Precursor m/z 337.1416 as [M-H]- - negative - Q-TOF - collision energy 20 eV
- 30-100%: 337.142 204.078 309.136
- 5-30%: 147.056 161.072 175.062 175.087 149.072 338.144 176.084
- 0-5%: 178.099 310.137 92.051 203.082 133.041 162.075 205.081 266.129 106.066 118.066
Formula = C17H18N6O2
Groups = amide, benzene ring, pyridine
Smiles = O=C(CCNC(=O)Cn1nnc2ccccc21)NCc1cccnc1
